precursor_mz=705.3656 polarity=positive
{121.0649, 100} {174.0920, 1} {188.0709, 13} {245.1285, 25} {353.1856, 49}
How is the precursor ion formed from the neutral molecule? [2M+H]+
Elemental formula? C21H24N2O3
Interpreted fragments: 353.1856 C21H25N2O3+; 245.1285 C14H17N2O2+; 188.0709 C11H10NO2+; 121.0649 C8H9O+
Are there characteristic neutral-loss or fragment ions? 121.0649 = methoxybenzyl
Report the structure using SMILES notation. C1CCC(=O)N1c1cccc(C(=O)N(CC)Cc2ccc(OC)cc2)c1
Instrument: Bruker timsTOF Pro 2
CE: 40 eV
Collision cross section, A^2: 266.1
